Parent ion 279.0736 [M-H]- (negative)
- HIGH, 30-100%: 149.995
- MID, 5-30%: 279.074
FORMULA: C9H14F2N4O2S
FRAGMENTS: 149.995 C3H2F2N3S-
SMILES: CC(C)C(O)CNC(=O)Nc1nnc(C(F)F)s1
INSTRUMENT: Bruker timsTOF Pro 2
COLLISION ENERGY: 20 eV
CCS: 160.6
